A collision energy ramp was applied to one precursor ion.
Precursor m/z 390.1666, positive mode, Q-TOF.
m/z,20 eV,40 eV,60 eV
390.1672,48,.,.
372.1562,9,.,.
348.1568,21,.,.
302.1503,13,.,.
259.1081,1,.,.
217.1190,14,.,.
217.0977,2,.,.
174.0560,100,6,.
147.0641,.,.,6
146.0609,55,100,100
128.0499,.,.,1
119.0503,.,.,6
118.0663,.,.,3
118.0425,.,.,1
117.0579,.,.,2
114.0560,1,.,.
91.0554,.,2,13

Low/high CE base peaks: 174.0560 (C10H8NO2+) / 146.0609 (C9H8NO+).
{"adduct": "[M+H]+", "fragments": "348.1568 C17H22N3O5+; 302.1503 C16H20N3O3+; 217.1190 C9H17N2O4+; 174.0560 C10H8NO2+; 146.0609 C9H8NO+; 91.0554 C7H7+", "formula": "C19H23N3O6", "smiles": "O=C1c2ccccc2CN1CC(=O)N1CCOC(CN(CC(=O)O)C(C)=O)C1", "name": "2-[N-({4-[2-(1-oxo-2,3-dihydro-1H-isoindol-2-yl)acetyl]morpholin-2-yl}methyl)acetamido]acetic acid"}
